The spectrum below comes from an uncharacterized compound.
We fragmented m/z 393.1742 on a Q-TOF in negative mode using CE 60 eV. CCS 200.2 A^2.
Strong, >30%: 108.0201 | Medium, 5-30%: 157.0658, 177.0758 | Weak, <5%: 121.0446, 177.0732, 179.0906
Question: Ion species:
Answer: [M-H]-
Question: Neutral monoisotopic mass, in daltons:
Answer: 394.1805
Question: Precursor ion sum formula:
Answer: C22H22FN4O2-
Question: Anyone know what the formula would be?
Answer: C22H23FN4O2
Question: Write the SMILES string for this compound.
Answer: O=C(Nc1ccn(CCc2ccncc2)n1)C1(c2ccc(F)cc2)CCOCC1
